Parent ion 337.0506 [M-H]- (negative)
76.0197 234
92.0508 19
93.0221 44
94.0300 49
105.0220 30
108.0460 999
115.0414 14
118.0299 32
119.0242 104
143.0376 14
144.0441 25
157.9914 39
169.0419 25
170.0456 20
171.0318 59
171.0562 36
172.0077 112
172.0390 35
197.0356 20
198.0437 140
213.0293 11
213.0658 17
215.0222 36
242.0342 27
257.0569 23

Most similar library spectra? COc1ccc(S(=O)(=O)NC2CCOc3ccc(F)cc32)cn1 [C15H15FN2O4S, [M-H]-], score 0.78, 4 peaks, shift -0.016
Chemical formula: C14H14N2O6S
Assign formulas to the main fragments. 172.0077 C6H6NO3S-, 108.0460 C6H6NO-, 76.0197 C5H2N-
Assigned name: 4-methoxy-3-(6-methoxypyridine-3-sulfonamido)benzoic acid
Output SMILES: COc1ccc(S(=O)(=O)Nc2cc(C(=O)O)ccc2OC)cn1
Which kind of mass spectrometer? Bruker timsTOF Pro 2
Which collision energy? 60 eV
CCS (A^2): 173.9
